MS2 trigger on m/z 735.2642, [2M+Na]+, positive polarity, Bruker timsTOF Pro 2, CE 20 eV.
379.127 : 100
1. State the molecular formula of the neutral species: C19H20N2O5
